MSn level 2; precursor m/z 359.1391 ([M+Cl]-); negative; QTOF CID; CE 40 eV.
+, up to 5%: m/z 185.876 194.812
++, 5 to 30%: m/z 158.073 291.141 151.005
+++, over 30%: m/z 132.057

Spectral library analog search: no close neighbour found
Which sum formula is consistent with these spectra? C17H20N6O
Which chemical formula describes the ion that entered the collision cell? C17H20ClN6O-
Give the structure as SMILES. C1C(OC)CN(c2ccncn2)C1CNc1cc(C)nc(C#N)c1
